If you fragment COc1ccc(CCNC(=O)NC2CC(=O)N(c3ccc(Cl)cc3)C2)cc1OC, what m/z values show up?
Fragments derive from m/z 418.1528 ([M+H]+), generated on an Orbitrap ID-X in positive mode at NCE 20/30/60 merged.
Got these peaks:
mz	194.0366	165.0908	211.0634	225.1237	418.1535	208.0969	150.0672	166.0416	138.0102	131.0726	152.0258	182.1177	130.0648	105.0696	133.0644	208.0524
RA	100	41	32	30	27	23	15	13	9	7	6	6	5	4	3	3
ion	C10H9ClNO+	C10H13O2+	C10H12ClN2O+	C11H17N2O3+	C21H25ClN3O4+	C11H14NO3+	-	C9H9ClN+	C7H5ClN+	C9H9N+	C8H7ClN+	C10H16NO2+	C9H8N+	C8H9+	C9H9O+	-
